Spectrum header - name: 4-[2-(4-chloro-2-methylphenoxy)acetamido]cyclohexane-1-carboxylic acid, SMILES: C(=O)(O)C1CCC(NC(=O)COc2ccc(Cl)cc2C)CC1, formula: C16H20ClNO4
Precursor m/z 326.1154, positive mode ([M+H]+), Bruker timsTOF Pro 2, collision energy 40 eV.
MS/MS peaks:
mz,intensity
125.0161,999
155.0264,880
166.0871,337
81.0696,233
127.0323,164
112.0399,164
91.0550,120
126.0927,112
106.0650,84
190.1238,78
